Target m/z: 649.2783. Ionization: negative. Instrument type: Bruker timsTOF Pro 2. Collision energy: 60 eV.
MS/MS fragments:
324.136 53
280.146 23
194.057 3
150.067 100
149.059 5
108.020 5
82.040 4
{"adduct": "[2M-H]-", "formula": "C18H19N3O3", "fragments": "324.136 C18H18N3O3-; 280.146 C17H18N3O-; 194.057 C8H8N3O3-; 150.067 C7H8N3O-; 108.020 C4H2N3O-; 82.040 C3H4N3-", "smiles": "O=C(O)C1CC1C(=O)Nc1ccnn1C1CCCc2ccccc21"}
